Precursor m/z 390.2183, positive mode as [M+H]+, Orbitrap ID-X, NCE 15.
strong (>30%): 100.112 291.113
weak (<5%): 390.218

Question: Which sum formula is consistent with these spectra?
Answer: C24H27N3O2
Question: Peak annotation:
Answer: 291.113 C18H15N2O2+, 100.112 C6H14N+
Question: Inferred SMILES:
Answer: Cc1cccc(C(=O)Nc2c(C(=O)N3CCC(C)CC3)[nH]c3ccc(C)cc23)c1
